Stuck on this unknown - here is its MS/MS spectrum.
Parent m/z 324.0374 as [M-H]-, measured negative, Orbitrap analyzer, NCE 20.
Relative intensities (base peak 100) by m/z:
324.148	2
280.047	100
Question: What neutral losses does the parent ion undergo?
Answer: CO2 (carbon dioxide) to 280.047
Question: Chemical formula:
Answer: C14H15NO4S2
Question: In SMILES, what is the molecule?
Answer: O=C(O)c1sc2ccsc2c1CNC(=O)C1CCCCO1
